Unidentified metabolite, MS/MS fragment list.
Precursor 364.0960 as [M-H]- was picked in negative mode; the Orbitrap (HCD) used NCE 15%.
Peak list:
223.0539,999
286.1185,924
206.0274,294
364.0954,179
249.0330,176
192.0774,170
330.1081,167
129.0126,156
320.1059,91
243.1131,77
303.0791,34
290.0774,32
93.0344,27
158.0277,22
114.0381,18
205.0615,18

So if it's [M-H]-, the molecule itself is 364.0960 + 1.0073 = 365.1033 Da.
For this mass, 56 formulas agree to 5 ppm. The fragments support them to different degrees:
C10H20N7O4PS -0.6 ppm, 100%
C14H21F2N3O2S2 -2.9 ppm, 97%
C16H19N3O5S -3.5 ppm, 100%
Tie-break: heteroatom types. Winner C16H19N3O5S (-3.5 ppm, RDBE 9); runner-up C10H20N7O4PS needs more element kinds.
Diagnostic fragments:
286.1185 C15H16N3O3-, loss of CH2O2S
249.0330 C11H9N2O3S-, loss of C5H9NO2
223.0539 C10H11N2O2S-, loss of C6H7NO3
206.0274 C10H8NO2S-, loss of C6H10N2O3
192.0774 C9H10N3O2-, loss of C7H8O3S
Annotated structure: amoxicillin (C16H19N3O5S), CC1(C)SC2C(NC(=O)C(N)c3ccc(O)cc3)C(=O)N2C1C(=O)O
NPClassifier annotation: Amino acids and Peptides / β-lactams / Penicillins
